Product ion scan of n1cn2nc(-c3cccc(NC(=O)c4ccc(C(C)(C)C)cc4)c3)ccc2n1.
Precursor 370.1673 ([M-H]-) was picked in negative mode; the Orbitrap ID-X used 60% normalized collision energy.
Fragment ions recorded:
over 30%: [119.036 [C5H3N4-] / 354.135 [C21H16N5O-] / 370.166 [C22H20N5O-]]
5 to 30%: [41.998 [CNO-] / 92.025 / 143.024 / 181.040 / 208.051 / 209.046 / 211.062 / 226.134 / 236.057 [C12H6N5O-] / 277.133 / 326.129]
